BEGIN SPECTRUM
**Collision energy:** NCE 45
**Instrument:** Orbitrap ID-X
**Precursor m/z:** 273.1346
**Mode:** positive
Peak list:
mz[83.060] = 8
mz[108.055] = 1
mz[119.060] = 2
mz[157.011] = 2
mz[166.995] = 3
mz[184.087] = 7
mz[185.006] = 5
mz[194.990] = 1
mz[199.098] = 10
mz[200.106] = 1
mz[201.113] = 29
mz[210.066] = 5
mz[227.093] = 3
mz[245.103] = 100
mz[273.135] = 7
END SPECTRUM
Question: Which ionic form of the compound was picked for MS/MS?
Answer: [M+H]+
Question: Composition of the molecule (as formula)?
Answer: C14H16N4O2
Question: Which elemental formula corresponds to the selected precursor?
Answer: C14H17N4O2+
Question: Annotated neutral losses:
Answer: C2H4 (ethylene) to 245.103
Question: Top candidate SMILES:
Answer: CCOC(=O)c1ccc(Nc2nc(C)cc(N)n2)cc1
